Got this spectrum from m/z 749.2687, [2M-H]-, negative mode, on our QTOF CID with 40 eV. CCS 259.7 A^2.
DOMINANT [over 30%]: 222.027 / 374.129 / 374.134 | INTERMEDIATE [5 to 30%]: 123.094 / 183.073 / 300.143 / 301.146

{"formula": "C17H21N5O3S", "smiles": "COC(=O)c1cccc(NC(=O)CSc2nnnn2C2CCCCC2)c1"}
